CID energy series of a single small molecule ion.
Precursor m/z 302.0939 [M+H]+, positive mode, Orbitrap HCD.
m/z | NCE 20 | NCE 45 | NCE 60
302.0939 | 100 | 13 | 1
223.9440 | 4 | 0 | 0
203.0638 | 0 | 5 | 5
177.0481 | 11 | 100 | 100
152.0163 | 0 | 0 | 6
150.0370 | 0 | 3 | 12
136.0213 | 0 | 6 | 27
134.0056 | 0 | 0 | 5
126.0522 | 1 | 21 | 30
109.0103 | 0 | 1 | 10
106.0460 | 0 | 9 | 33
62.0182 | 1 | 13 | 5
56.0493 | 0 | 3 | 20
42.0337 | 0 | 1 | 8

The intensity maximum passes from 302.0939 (C13H15F3N3S+) at low energy to 177.0481 (C9H9N2S+) at high energy.
1. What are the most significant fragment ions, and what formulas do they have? 177.0481 C9H9N2S+; 136.0213 C7H6NS+; 126.0522 C4H7F3N+; 106.0460 C4H6F2N+; 56.0493 C3H6N+
2. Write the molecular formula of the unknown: C13H14F3N3S
3. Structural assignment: FC(F)(F)CN1CCN(c2nsc3ccccc23)CC1
